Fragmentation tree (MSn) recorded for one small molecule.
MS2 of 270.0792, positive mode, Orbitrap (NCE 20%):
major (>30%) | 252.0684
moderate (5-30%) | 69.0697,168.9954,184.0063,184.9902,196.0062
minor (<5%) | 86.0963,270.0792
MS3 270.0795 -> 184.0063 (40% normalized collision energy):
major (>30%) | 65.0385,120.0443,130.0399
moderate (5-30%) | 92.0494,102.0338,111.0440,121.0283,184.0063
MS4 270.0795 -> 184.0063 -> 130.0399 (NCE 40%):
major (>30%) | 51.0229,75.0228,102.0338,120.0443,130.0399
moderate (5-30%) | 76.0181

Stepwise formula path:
C12H16NO4S+ -(C5H10O)-> C7H6NO3S+
1. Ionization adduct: [M+H]+
2. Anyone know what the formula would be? C12H15NO4S
3. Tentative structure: C1CCCCN1S(=O)(=O)c1ccccc1C(=O)O
4. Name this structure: 2-(piperidin-1-ylsulfonyl)benzoic acid
